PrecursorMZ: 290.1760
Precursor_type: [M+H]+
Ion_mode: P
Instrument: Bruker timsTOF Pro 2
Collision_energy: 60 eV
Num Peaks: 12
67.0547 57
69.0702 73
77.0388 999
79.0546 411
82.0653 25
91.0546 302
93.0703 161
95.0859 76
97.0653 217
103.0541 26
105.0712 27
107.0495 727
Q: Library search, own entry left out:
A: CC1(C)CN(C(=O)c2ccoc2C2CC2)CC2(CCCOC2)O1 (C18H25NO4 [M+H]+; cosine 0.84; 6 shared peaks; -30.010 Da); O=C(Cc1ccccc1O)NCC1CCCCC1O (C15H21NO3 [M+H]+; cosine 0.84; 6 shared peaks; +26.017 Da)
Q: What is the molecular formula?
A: C17H23NO3
Q: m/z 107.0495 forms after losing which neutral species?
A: C10H17NO2
Q: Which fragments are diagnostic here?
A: 91.0546 = benzyl/tropylium; 77.0388 = phenyl
Q: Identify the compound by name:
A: N-{8,8-dimethyl-2-oxabicyclo[4.2.0]octan-7-yl}-2-(2-hydroxyphenyl)acetamide
Q: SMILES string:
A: CC1(C)C(NC(=O)Cc2ccccc2O)C2CCCOC21
